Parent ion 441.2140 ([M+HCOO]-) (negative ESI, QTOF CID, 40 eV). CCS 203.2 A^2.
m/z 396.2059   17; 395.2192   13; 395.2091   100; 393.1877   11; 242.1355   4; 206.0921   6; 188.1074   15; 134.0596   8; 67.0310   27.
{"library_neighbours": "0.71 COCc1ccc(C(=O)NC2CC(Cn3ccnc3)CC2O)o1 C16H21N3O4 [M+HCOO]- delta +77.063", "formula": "C22H28N4O3", "precursor_ion": "C23H29N4O5-", "fragments": "395.2091 C22H27N4O3-; 206.0921 C10H12N3O2-; 188.1074 C12H14NO-; 134.0596 C8H8NO-; 67.0310 C3H3N2-", "neutral_losses": "CH2O2 (formic acid from the adduct) to 395.2091", "smiles": "n1(CC2CC(O)C(NC(=O)C3CCCN3C(=O)c3cccc(C)c3)C2)cccn1"}
